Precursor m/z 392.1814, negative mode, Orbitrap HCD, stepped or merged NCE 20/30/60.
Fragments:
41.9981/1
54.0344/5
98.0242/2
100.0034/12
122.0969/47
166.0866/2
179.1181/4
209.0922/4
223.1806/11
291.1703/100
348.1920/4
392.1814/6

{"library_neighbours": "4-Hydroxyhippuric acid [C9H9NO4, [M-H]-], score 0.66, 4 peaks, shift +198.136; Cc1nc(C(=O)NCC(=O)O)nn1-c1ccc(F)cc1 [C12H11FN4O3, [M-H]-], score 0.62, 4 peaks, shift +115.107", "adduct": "[M-H]-", "candidate_formulas": "C11H30F2N7O2PS (-0.2 ppm), C13H28FN9S2 (-1.6 ppm), C22H32ClNOS (-1.6 ppm), C19H27N3O6 (-3.3 ppm); 41 CHNOPSFCl formulas within 5 ppm", "formula": "C19H27N3O6", "precursor_ion": "C19H26N3O6-", "class": "Carboxylic acids and derivatives / Amino acids, peptides, and analogues", "groups": "carboxylic acid; amide; imide; urea", "smiles": "O=C(O)CNC(=O)C1C(=O)N(C2CCCCC2)C(=O)N(C2CCCCC2)C1=O", "name": "Daprodustat"}
